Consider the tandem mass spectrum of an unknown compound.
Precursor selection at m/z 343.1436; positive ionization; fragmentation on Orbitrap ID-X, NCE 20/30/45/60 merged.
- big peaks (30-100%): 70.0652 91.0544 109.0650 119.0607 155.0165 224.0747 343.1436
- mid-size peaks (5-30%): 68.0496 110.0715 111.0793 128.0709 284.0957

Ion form [M+H]+; neutral M computed as 343.1436 - 1.0073 = 342.1363.
Elemental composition C14H22N4O4S (+0.4 ppm, RDBE 6), picked from 35 formulas within 5 ppm.
Fragment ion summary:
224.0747 C11H14NO2S+, loss of C3H9N3O2
155.0165 C7H7O2S+, loss of C7H16N4O2
128.0709 C6H10NO2+, loss of C8H13N3O2S
110.0715 C5H8N3+, loss of C9H15NO4S
91.0544 C7H7+, loss of C7H16N4O4S
70.0652 C4H8N+, loss of C10H15N3O4S
68.0496 C4H6N+, loss of C10H17N3O4S
The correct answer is Tame, C14H22N4O4S, SMILES COC(=O)C(CCCN=C(N)N)NS(=O)(=O)c1ccc(C)cc1.
